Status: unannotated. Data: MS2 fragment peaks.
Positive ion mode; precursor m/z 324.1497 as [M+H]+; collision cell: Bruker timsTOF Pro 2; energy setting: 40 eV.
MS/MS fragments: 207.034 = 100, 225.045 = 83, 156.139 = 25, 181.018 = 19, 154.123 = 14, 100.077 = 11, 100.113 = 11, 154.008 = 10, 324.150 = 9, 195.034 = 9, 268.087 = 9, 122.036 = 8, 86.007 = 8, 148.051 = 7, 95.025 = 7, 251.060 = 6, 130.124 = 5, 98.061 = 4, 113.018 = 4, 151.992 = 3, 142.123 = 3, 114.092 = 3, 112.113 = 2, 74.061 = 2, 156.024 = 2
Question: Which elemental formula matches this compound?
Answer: C14H21N5O2S
Question: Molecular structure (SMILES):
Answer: CC(C)CN1CCOC(CNc2nnc(-c3ccon3)s2)C1
Question: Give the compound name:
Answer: N-{[4-(2-methylpropyl)morpholin-2-yl]methyl}-5-(1,2-oxazol-3-yl)-1,3,4-thiadiazol-2-amine
